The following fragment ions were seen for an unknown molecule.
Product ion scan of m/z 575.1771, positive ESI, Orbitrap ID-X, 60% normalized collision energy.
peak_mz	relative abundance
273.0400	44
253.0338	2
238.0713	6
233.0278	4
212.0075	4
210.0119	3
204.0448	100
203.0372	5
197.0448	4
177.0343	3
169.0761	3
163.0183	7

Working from [M+H]+: M = 575.1771 - 1.0073 = 574.1698 Da.
formula_candidates=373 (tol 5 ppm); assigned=C27H26ClF3N6O3; error=-1.5 ppm; rdbe=16
Candidate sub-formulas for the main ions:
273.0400 C12H9ClF3N2+, loss of C15H18N4O3
233.0278 C12H7ClFN2+, loss of C15H20F2N4O3
203.0372 C11H8ClN2+, loss of C16H19F3N4O3
Give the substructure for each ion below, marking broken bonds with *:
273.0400 *C(c1ccc(Cl)cc1-n1ccc(C)n1)C(F)(F)F
203.0372 *C(*)c1ccc(Cl)cc1-n1ccc(C)n1
Confirmed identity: Telotristat ethyl, C27H26ClF3N6O3, CCOC(=O)C(N)Cc1ccc(-c2cc(OC(c3ccc(Cl)cc3-n3ccc(C)n3)C(F)(F)F)nc(N)n2)cc1
